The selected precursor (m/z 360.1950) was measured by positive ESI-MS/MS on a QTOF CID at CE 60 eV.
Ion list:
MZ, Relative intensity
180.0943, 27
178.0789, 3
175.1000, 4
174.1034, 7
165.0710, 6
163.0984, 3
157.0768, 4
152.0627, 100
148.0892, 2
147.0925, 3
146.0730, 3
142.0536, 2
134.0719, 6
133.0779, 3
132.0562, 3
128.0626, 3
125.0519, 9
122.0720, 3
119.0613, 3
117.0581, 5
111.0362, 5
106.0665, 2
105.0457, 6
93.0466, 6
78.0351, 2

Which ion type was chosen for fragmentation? [M+H]+. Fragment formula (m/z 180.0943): C9H11FN3+. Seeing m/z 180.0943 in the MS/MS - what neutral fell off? C8H12N4O. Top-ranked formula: C17H22FN7O. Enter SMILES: N(c1ncnc(C)c1F)C1CCN(c2nc(C(=O)NC)nc(C)c2C)C1.
